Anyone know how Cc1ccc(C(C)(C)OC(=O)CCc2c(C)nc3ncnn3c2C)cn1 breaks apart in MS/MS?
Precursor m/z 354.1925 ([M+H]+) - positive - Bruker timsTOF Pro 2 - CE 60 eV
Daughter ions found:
#mz;Rel. Int.;Annotation
94.066;22;C6H8N+
134.097;9;C9H12N+
135.080;5;C9H11O+
148.075;10;C9H10NO+
161.083;21;C8H9N4+
162.090;100;C10H12NO+
203.094;5;C10H11N4O+
221.104;29;C10H13N4O2+
Collision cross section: 172.3
